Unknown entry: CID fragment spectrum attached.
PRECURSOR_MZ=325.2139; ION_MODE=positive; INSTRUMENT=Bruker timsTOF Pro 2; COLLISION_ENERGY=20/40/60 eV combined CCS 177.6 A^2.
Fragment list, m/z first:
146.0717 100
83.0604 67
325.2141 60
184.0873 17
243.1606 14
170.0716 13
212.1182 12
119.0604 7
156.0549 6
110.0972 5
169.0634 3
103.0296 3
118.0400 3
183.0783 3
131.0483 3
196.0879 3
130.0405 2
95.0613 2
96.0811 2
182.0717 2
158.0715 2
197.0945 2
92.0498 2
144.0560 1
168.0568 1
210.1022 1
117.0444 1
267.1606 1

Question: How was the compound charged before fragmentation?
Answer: [M+H]+
Question: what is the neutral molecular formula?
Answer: C18H24N6
Question: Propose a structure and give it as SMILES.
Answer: CN(CC1CCCN(C)C1c1cncn1C)c1ccc(C#N)nc1
Question: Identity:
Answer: 5-[methyl({[(2R,3S)-1-methyl-2-(1-methyl-1H-imidazol-5-yl)piperidin-3-yl]methyl})amino]pyridine-2-carbonitrile
